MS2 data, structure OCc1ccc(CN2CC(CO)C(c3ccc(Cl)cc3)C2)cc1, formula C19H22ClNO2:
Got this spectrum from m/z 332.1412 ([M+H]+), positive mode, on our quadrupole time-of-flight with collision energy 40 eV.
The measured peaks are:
[77.0395, 35] [C6H5+] [79.0554, 6] [C6H7+] [91.0551, 45] [C7H7+] [93.0707, 86] [C7H9+] [103.0551, 4] [C8H7+] [121.0656, 100] [C8H9O+] [192.0574, 3] [C11H11ClN+] [210.0683, 3] [C11H13ClNO+]
CCS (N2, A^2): 184.8
